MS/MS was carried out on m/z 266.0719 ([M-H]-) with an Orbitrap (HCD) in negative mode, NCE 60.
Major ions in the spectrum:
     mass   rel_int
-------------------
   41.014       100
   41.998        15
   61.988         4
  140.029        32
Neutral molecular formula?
C10H13N5O2S
What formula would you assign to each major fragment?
140.029 C5H6N3S-; 41.998 CNO-; 41.014 CHN2-
Substructure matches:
lactam, urea
Give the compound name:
1-(3-cyclopropyl-1,2,4-thiadiazol-5-yl)-3-(2-oxopyrrolidin-3-yl)urea
SMILES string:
O=C(Nc1nc(C2CC2)ns1)NC1CCNC1=O
